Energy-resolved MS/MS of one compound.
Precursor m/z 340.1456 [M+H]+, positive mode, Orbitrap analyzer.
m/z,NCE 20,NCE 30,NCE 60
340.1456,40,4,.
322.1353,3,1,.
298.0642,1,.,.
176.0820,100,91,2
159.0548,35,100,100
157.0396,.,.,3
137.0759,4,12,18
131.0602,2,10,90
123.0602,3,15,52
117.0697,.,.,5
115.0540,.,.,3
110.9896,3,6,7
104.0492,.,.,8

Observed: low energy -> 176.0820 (C9H10N3O+) base peak; high energy -> 159.0548 (C9H7N2O+) base peak.
Q: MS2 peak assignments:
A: 176.0820 C9H10N3O+; 159.0548 C9H7N2O+; 137.0759 C9H10F+; 131.0602 C8H7N2+; 123.0602 C8H8F+
Q: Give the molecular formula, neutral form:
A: C19H18FN3O2
Q: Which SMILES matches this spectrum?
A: c1cc(F)c(C)cc1CCC(=O)NCc1nccnc1-c1ccoc1
